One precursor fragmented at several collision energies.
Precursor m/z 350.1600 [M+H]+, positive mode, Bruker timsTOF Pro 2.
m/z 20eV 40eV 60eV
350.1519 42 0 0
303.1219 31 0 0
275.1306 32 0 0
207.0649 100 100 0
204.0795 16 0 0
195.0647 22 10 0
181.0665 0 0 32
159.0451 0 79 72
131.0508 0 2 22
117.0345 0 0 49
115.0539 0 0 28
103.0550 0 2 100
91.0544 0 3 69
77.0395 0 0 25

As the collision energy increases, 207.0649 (C11H11O4+) gives way to 103.0550 (C8H7+) as the dominant ion.
formula: C18H23NO6
smiles: CONC(=O)CCC(C)=CCc1c(O)c2c(c(C)c1OC)COC2=O
